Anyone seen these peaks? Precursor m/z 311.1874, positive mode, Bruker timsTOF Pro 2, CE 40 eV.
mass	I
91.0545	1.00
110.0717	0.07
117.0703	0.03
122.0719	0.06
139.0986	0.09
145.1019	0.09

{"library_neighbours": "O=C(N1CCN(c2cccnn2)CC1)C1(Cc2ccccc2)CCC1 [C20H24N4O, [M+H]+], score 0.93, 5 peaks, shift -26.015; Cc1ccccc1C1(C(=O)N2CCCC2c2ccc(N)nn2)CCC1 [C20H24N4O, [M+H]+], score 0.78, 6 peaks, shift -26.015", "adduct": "[M+H]+", "formula": "C18H22N4O", "smiles": "O=C(NCc1nncn1C1CC1)C1(Cc2ccccc2)CCC1"}
